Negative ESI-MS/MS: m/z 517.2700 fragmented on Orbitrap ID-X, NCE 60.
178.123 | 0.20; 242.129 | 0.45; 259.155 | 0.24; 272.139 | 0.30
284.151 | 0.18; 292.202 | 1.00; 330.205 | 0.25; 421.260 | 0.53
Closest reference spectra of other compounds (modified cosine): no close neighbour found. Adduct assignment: [M+Cl]-. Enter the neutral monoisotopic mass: 482.3005. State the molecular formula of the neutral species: C26H38N6O3. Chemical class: Organic acids and derivatives > Carboxylic acids and derivatives > Amino acids, peptides, and analogues. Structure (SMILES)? NC(=O)C(Cc1ccccc1)NC(=O)C(CCCN=C(N)N)NC(=O)C12CC3CC(CC(C3)C1)C2.
